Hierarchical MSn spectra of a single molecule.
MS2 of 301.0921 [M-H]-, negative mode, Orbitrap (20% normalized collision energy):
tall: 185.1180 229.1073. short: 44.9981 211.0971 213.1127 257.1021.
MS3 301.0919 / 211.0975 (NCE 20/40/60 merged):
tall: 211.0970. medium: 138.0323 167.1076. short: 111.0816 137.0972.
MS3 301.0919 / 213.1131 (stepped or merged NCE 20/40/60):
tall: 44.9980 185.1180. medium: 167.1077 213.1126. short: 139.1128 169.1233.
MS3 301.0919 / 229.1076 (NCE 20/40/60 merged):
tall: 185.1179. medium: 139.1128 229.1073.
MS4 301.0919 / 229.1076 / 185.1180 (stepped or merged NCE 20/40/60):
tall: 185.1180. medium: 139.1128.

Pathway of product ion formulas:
C13H17O8-, minus C2H2O4 gives C11H15O4-
C13H17O8-, minus C2O4 gives C11H17O4-
C13H17O8-, minus C2O3 gives C11H17O5-, minus CO2 gives C10H17O3-
FORMULA: C13H18O8
SMILES: C=C(C(=O)O)C(CCCCCCOC(=O)C(=O)O)C(=O)O
